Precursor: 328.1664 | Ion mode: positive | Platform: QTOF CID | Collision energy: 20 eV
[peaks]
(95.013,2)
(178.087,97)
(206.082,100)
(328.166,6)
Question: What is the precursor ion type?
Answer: [M+H]+
Question: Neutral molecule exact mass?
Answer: 327.1583
Question: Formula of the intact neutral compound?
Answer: C18H21N3O3
Question: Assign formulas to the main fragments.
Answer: 206.082 C11H12NO3+; 178.087 C10H12NO2+
Question: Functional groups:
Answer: amide; pyridine; piperidine; furan
Question: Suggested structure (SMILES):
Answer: C1CCC(C(=O)NCCc2cccnc2)N(C(=O)c2ccco2)C1
Question: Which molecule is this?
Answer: 1-(furan-2-carbonyl)-N-[2-(pyridin-3-yl)ethyl]piperidine-2-carboxamide
